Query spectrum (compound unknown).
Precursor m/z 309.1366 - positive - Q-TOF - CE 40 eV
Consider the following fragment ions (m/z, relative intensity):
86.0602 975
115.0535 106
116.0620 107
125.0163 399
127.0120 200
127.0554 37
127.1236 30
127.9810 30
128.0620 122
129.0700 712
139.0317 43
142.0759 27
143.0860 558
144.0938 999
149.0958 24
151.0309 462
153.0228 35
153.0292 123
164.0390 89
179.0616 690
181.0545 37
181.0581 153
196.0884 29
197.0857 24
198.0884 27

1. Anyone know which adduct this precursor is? [M+H]+
2. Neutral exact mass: 308.1292
3. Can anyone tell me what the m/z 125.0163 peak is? C7H6Cl+
4. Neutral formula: C16H21ClN2O2
5. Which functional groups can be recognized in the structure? amide, secondary amine, benzene ring, morpholine, aryl chloride
6. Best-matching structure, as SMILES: CC1CC1C(NC(=O)C1CNCCO1)c1ccc(Cl)cc1
